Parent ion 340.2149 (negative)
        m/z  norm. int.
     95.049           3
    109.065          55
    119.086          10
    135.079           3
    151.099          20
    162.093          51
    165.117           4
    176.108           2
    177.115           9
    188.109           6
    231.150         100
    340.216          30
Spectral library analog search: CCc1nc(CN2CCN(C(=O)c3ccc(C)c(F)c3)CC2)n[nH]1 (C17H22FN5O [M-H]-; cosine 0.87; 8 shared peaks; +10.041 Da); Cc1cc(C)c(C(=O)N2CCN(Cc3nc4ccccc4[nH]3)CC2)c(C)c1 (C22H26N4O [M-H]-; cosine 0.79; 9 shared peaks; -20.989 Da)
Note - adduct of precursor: [M-H]-
Which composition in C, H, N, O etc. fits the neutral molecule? C19H27N5O
What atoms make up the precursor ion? C19H26N5O-
Canonical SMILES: CCc1nc(CN2CCN(C(=O)c3ccc(C(C)C)cc3)CC2)n[nH]1
Which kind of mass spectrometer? Bruker timsTOF Pro 2
CE: 40 eV
Collision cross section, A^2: 198.8
